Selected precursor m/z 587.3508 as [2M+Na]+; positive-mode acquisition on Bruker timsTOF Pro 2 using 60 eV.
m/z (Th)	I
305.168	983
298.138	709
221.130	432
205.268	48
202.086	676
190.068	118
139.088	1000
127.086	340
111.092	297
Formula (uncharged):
C12H22N6O2
Fragment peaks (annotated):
139.088 C7H11N2O+; 127.086 C6H11N2O+; 111.092 C6H11N2+
Canonical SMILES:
C1C(O)CCC(C)N1C(=O)NCc1nnc(N(C)C)[nH]1
Compound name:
rac-(2R,5R)-N-{[5-(dimethylamino)-4H-1,2,4-triazol-3-yl]methyl}-5-hydroxy-2-methylpiperidine-1-carboxamide
